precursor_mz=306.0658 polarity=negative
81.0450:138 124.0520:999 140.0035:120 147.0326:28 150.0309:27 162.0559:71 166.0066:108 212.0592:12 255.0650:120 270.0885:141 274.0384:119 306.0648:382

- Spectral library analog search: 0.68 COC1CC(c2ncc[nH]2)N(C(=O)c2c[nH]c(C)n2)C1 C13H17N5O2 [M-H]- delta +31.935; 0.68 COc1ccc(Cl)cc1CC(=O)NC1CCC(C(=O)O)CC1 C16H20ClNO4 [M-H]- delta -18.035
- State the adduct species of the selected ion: [M-H]-
- How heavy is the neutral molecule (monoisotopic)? 307.0724
- Molecular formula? C14H14ClN3O3
- Note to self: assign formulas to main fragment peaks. 270.0885 C14H12N3O3-, 124.0520 C5H6N3O-, 81.0450 C4H5N2-
- Loss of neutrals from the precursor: ClH (hydrogen chloride) to 270.0885
- What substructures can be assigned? amide; methoxy; benzene ring; pyrimidine; aryl chloride
- Give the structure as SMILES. c1c(NC(=O)Cc2c(Cl)cccc2OC)nc(=O)[nH]c1C
- MS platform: Bruker timsTOF Pro 2
- Energy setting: stepped 20/40/60 eV
- Collision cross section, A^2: 171.8
